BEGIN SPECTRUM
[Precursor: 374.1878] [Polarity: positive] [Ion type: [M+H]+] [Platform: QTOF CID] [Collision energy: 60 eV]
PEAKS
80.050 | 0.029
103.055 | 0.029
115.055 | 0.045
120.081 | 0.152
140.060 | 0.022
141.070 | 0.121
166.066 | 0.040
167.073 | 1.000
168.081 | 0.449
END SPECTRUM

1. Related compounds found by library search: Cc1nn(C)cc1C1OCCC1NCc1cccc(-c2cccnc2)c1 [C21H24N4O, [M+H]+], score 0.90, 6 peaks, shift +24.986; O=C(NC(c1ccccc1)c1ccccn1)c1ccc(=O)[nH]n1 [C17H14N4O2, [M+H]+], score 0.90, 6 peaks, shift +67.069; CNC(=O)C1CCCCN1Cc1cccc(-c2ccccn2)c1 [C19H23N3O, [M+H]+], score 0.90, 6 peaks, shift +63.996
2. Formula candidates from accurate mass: C16H28F4NO2P (+3.1 ppm), C19H29ClFNO3 (-4.0 ppm), C23H23N3O2 (+4.0 ppm), C11H29FN7O2PS (-5.3 ppm), C14H31NO8S (+9.3 ppm); 70 CHNOPSFCl formulas within 10 ppm
3. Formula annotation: C23H23N3O2
4. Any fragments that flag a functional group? 120.081 = phenylalanine immonium
5. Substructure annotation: amide, benzene ring, pyridine
6. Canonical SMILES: CC(=O)NC(Cc1ccccc1)C(=O)NC(c1ccccc1)c1cccnc1
